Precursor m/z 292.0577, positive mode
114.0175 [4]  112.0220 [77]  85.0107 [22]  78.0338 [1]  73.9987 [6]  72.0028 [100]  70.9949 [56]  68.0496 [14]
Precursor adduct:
[M+H]+
Suggest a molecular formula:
C13H13N3OS2
Key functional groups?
thiophene; thiazole; pyrimidine
Structure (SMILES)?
CCc1cc2c(=O)n(Cc3nc(C)cs3)cnc2s1
Which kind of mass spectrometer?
Bruker timsTOF Pro 2
Energy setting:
60 eV
Collision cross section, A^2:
166.0
